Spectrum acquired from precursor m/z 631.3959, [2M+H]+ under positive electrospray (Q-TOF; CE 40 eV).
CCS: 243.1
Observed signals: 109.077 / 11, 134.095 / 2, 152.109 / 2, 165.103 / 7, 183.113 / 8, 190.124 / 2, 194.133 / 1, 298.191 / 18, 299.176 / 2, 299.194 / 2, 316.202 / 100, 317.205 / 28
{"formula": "C18H25N3O2", "smiles": "Cc1n[nH]c(C)c1CC(C)C(=O)NCC(O)Cc1ccccc1"}
